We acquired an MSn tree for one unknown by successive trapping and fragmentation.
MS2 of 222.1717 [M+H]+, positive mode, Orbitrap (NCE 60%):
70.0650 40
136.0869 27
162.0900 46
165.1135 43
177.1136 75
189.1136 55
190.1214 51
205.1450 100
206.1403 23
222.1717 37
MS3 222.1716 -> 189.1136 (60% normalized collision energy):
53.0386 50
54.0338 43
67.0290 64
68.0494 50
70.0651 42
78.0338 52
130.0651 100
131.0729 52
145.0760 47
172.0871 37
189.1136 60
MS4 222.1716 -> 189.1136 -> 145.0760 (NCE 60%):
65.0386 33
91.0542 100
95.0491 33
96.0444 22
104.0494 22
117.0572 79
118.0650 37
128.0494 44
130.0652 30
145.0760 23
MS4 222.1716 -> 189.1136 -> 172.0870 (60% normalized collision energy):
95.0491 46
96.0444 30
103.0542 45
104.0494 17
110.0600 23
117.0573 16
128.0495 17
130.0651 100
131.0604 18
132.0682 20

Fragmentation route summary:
C11H20N5+ -(CH7N)-> C10H13N4+ -(CH4N2)-> C9H9N2+
C11H20N5+ -(CH7N)-> C10H13N4+ -(H3N)-> C10H10N3+
- Write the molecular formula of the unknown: C11H19N5
- Chemotaxonomic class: Organonitrogen compounds / Amines
- Deduced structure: CC(C)c1cc(N2CCC(N)C2)nc(N)n1
